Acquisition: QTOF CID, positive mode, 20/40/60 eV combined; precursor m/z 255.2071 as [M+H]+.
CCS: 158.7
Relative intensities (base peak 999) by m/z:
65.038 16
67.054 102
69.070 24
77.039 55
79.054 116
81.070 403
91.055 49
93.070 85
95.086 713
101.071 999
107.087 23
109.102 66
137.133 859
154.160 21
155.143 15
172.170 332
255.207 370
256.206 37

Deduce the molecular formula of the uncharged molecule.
C14H26N2O2
Give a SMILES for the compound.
CC1CC(C)(C)CC(CO)(NC(=O)NC2CC2)C1
